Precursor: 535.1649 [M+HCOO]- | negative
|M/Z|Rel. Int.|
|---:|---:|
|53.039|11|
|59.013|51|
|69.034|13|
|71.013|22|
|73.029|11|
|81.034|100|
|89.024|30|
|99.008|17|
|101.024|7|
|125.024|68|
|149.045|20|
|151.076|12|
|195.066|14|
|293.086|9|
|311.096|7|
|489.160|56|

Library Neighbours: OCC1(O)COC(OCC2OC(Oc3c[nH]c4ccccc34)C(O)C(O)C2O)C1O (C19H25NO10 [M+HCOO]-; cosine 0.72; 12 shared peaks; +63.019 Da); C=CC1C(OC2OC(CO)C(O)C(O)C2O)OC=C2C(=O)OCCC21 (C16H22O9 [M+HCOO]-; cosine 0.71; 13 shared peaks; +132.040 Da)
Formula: C21H30O13
Precursor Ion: C22H31O15-
Groups: lactone, alcohol, glycoside
Name: 6'-O-beta-D-Apiofuranosylsweroside
Smiles: C=CC1C(OC2OC(COC3OCC(O)(CO)C3O)C(O)C(O)C2O)OC=C2C(=O)OCCC21
Main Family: Caprifoliaceae
Instrument: Orbitrap ID-X
Collision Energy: NCE 15/20/60 merged
